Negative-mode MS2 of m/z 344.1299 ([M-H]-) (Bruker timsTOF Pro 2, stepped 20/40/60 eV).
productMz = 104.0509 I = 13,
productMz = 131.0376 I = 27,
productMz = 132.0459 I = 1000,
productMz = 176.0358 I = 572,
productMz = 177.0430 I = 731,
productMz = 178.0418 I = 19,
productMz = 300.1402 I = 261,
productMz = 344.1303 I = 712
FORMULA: C22H19NO3
SMILES: O=C(OCc1ccc(-c2ccccc2)cc1)c1cc2c([nH]c1=O)CCC2
